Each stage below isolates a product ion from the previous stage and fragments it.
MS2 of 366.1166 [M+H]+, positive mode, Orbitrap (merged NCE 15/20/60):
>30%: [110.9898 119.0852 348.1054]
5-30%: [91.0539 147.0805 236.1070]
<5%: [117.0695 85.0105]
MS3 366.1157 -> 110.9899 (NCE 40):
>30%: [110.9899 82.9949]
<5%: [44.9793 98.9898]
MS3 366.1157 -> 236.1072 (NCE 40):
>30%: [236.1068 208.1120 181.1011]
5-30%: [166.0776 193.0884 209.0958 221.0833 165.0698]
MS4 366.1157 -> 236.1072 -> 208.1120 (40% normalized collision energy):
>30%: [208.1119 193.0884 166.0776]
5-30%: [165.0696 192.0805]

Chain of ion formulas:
C21H20NO3S+ -(C16H17NO2)-> C5H3OS+
C21H20NO3S+ -(C5H6O2S)-> C16H14NO+ -(CO)-> C15H14N+
Elemental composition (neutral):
C21H19NO3S
Annotated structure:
Cc1ccc(C(=O)COc2cccc(NC(=O)c3cccs3)c2)cc1C
Which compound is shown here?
N-[3-[2-(3,4-dimethylphenyl)-2-oxoethoxy]phenyl]thiophene-2-carboxamide
